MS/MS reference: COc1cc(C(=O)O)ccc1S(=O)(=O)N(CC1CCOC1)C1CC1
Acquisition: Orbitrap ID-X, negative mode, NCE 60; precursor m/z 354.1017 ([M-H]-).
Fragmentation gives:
tall (over 30%) | 63.962 [O2S-]
medium (5 to 30%) | 64.970 [HO2S-] 168.996 [C7H5O3S-] 170.004 [C7H6O3S-] 139.993 [C6H4O2S-] 204.069 [C8H14NO3S-]
short (up to 5%) | 91.018 [C6H3O-] 141.001 [C6H5O2S-] 121.029 [C7H5O2-] 95.013 105.034 [C7H5O-]
